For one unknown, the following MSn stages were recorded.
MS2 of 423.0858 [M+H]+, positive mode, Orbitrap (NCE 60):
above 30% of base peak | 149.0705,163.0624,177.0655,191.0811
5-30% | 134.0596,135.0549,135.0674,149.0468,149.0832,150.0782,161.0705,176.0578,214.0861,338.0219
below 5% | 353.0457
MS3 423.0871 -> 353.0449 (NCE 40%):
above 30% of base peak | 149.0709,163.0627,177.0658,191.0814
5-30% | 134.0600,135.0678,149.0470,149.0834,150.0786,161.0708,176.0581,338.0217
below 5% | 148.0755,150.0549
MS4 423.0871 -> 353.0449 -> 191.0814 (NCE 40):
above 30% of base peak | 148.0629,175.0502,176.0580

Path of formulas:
C20H21Cl2N2O4+ -(C4H6O)-> C16H15Cl2N2O3+ -(C6H4Cl2O)-> C10H11N2O2+
What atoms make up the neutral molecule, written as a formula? C20H20Cl2N2O4
Candidate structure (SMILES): CN1C(=O)C(C)(C)COc2cc(NC(=O)COc3ccc(Cl)cc3Cl)ccc21
